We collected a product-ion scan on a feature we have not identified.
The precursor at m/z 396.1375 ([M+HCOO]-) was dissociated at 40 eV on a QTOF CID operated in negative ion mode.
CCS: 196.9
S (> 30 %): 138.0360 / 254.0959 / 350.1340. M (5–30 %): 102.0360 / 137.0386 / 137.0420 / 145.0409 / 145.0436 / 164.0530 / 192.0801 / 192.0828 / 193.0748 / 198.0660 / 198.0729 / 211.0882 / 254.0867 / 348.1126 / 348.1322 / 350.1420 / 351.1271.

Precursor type [M+HCOO]-; M(neutral) = 396.1375 - 44.9982 = 351.1393 Da.
Accurate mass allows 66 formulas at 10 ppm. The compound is C20H18FN3O2 (+2.8 ppm, 13 rings plus double bonds).
Peak-by-peak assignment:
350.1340 C20H17FN3O2-, loss of formic acid from the adduct (CH2O2)
211.0882 C13H11N2O-, loss of C8H8FNO3
198.0660 C11H8N3O-, loss of C10H11FO3
192.0828 C11H11FNO-, loss of C10H8N2O3
145.0409 C8H5N2O-, loss of C13H14FNO3
138.0360 C7H5FNO-, loss of C14H14N2O3
137.0420 C8H6FO-, loss of C13H13N3O3
Q: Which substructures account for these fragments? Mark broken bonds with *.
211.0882 *C1CCN(C(=O)c2cccc(C#N)c2)CC1
145.0409 *N(*)C(=O)c1cccc(C#N)c1
138.0360 *NC(=O)c1ccc(F)cc1
Everything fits N#Cc1cccc(C(=O)N2CCC(NC(=O)c3ccc(F)cc3)CC2)c1, a C20H18FN3O2 molecule.
